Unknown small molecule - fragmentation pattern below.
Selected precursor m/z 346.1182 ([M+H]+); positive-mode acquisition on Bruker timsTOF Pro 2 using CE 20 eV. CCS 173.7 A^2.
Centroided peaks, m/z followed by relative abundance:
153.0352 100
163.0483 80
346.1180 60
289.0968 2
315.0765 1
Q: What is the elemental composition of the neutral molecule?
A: C15H15F4N3O2
Q: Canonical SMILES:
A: c1cnc(CN(C)C(=O)c2ccc(OC)cc2F)n1CC(F)(F)F
